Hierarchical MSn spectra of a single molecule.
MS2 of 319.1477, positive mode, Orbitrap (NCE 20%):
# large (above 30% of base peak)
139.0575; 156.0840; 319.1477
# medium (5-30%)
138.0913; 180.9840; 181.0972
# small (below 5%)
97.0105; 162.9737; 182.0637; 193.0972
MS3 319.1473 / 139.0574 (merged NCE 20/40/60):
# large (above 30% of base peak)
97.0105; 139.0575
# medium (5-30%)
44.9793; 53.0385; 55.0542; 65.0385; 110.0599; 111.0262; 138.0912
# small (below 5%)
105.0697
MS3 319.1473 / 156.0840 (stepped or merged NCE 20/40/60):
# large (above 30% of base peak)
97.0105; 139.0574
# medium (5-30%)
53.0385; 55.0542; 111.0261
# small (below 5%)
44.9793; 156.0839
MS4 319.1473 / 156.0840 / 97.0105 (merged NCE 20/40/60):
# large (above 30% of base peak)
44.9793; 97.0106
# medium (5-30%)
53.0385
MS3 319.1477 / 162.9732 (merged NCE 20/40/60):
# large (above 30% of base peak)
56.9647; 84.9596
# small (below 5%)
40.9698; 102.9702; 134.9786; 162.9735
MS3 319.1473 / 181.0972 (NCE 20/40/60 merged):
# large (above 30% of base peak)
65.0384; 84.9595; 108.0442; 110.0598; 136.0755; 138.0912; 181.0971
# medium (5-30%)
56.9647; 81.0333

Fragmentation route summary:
C17H23N2O2S+, minus C9H12N2O2 gives C8H11S+
C17H23N2O2S+, minus C9H9NO2 gives C8H14NS+, minus C3H9N gives C5H5S+
C17H23N2O2S+, minus C8H10S gives C9H13N2O2+
Ion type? [M+H]+. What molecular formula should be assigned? C17H22N2O2S. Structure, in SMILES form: c1cc(OCC)ccc1NC(=O)NCC(C)(C)c1ccsc1.
